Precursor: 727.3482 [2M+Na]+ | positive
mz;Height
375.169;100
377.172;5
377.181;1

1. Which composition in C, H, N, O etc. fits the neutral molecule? C21H24N2O3
2. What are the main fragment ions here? 375.169 C21H24N2NaO3+
3. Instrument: Bruker timsTOF Pro 2
4. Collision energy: stepped 20/40/60 eV
5. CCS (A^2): 271.2
